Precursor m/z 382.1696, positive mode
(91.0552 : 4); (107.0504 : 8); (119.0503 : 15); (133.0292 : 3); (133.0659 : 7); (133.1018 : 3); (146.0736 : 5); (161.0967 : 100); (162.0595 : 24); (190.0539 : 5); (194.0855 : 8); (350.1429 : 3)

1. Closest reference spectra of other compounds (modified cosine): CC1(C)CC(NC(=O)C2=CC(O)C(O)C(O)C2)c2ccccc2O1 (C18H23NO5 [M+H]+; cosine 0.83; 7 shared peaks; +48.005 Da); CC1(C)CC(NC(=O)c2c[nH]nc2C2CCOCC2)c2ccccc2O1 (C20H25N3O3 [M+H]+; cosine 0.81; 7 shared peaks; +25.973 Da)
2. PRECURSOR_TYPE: [M+H]+
3. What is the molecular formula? C19H27NO5S
4. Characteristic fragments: 91.0552 = benzyl/tropylium
5. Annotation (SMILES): COCCN(C(=O)C1CC(C)(C)Oc2ccccc21)C1CCS(=O)(=O)C1
6. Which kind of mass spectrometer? Bruker timsTOF Pro 2
7. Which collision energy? 40 eV
8. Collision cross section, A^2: 188.5
